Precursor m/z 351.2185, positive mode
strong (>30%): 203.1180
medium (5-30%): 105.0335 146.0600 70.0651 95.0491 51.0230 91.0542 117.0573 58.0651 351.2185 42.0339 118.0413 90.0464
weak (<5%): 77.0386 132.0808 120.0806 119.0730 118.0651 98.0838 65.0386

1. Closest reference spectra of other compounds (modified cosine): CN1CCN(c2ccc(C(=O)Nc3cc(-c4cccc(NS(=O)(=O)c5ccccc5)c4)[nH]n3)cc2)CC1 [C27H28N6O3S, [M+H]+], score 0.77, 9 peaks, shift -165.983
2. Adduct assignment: [M+H]+
3. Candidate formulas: C21H26N4O (+1.6 ppm), C18H27FN4O2 (-1.7 ppm), C13H27F5N4O (+2.1 ppm), C17H31FO6 (+2.2 ppm); 14 CHNOPSFCl formulas within 5 ppm
4. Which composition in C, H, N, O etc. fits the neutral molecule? C21H26N4O
5. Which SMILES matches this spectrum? CN1CCN(c2ccc(C(=O)Nc3ccc(C4CC4N)cc3)cc2)CC1
6. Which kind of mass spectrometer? Orbitrap ID-X, MSn scans merged into one pseudo-MS2
7. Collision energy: stepped or merged NCE 20/30/40/60
